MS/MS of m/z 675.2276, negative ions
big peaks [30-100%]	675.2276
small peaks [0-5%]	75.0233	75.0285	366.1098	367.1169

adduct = [M-H]-
formula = C33H40O15
fragments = 367.1169 C21H19O6-, 366.1098 C21H18O6-
groups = phenol, alcohol, methoxy, glycoside, benzene ring, prenyl
smiles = COc1ccc(-c2oc3c(CC=C(C)C)c(O)cc(O)c3c(=O)c2OC2OC(C)C(O)C(O)C2OC2OC(CO)C(O)C(O)C2O)cc1
name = Sagittatoside A
reported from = Epimedium sagittatum, Epimedium grandiflorum, Epimedium diphyllum
instrument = Orbitrap ID-X
collision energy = NCE 20
